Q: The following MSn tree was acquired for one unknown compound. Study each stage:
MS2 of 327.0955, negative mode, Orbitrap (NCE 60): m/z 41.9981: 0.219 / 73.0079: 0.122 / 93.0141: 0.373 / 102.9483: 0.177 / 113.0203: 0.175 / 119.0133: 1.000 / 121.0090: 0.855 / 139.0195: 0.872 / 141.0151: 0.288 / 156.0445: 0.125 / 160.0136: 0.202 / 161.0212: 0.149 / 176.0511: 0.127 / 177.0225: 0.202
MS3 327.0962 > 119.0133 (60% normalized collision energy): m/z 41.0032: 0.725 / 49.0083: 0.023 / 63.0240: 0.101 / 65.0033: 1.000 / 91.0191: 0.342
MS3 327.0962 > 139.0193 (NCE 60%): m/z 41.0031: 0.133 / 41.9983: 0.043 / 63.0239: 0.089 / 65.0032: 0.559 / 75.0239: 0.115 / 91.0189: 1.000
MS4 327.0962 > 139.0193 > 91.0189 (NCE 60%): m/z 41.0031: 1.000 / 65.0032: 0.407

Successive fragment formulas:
C15H14F3N2O3- -(C8H11F3N2O)-> C7H3O2-
- What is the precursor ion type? [M-H]-
- Best-fit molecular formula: C15H15F3N2O3
- Structural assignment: O=C(c1cc(O)ccc1C(F)(F)F)N1CCN(C2CC2)C(=O)C1
